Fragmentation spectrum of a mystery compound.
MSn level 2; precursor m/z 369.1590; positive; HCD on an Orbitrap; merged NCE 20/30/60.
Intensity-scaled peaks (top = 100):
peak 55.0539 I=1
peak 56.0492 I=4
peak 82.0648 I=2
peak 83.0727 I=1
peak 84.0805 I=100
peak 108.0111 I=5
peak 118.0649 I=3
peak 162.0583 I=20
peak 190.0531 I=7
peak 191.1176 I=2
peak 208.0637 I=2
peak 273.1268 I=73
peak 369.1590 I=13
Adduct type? [M+H]+
Neutral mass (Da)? 368.1518
Can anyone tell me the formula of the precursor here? C16H25N4O4S+
What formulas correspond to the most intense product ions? 273.1268 C12H21N2O3S+, 190.0531 C7H12NO3S+, 162.0583 C6H12NO2S+, 108.0111 C2H6NO2S+, 84.0805 C5H10N+
Which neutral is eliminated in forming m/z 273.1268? C4H4N2O
Identify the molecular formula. C16H24N4O4S
Total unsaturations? 7
Please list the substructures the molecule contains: amide; sulfonamide; piperidine
Candidate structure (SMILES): CS(=O)(=O)N1CCC(C(=O)N2CCCC(Oc3cnccn3)C2)CC1
